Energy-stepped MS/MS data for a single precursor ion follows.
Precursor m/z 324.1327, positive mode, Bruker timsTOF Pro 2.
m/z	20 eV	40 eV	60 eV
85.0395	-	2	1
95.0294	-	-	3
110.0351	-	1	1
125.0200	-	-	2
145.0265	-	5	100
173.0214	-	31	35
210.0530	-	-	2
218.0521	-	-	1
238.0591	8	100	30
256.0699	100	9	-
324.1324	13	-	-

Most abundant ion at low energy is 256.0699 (C11H9F3N3O+); at high energy it is 145.0265 (C7H4F3+).
adduct: [M+H]+
formula: C16H16F3N3O
smiles: O=C(Nc1ccnn1C1CCCC1)c1ccc(C(F)(F)F)cc1
name: N-(1-cyclopentyl-1H-pyrazol-5-yl)-4-(trifluoromethyl)benzamide
